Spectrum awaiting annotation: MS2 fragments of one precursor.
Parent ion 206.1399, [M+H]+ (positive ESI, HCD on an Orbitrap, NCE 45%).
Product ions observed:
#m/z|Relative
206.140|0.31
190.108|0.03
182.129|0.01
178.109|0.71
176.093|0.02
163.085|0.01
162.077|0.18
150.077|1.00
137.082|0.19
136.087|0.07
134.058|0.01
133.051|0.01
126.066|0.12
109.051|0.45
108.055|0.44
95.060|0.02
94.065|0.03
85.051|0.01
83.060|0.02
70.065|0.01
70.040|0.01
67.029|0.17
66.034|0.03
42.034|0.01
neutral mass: 205.1327
precursor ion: C10H16N5+
fragments: 178.109 C8H12N5+; 162.077 C7H8N5+; 150.077 C6H8N5+
neutral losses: C2H4 (ethylene) to 178.109
formula: C10H15N5
rdbe: 6
class: Organoheterocyclic compounds / Triazolopyrimidines
groups: pyrimidine
smiles: CCN(CC)c1cc(C)nc2ncnn12
name: trapidil
